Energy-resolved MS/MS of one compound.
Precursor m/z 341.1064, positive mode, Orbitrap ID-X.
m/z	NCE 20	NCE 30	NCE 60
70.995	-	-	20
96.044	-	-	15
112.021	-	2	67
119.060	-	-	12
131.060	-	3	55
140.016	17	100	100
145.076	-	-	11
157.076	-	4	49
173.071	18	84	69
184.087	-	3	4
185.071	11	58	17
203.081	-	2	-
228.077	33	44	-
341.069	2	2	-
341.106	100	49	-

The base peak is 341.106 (C17H17N4O2S+) when the collision energy is low and 140.016 (C6H6NOS+) when it is high.
1. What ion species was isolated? [M+H]+
2. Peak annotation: 228.077 C12H10N3O2+; 185.071 C11H9N2O+; 173.071 C10H9N2O+; 157.076 C10H9N2+; 145.076 C9H9N2+; 140.016 C6H6NOS+; 131.060 C8H7N2+; 119.060 C7H7N2+
3. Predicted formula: C17H16N4O2S
4. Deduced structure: Cc1nc(C)c(C(=O)N2CCc3nc4ccccn4c(=O)c3C2)s1
